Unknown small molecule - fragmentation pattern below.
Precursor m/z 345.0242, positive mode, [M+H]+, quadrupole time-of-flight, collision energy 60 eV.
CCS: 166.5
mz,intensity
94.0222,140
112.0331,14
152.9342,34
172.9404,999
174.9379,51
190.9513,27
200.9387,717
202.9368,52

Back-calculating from [M+H]+, 345.0242 - 1.0073 yields a neutral mass of 344.0169 Da.
Allowing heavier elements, C13H14BrFN2O3 fits at -0.8 ppm (RDBE 7).
Explained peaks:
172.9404 C6H3BrF+, loss of C7H12N2O3
94.0222 C6H3F+, loss of C7H12BrN2O3
Substructures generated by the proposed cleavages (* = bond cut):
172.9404 *c1ccc(Br)c(F)c1
94.0222 *c1ccc(*)c(F)c1
We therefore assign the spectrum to NC(=O)C1(O)CCCN(C(=O)c2ccc(Br)c(F)c2)C1, a compound of formula C13H14BrFN2O3.
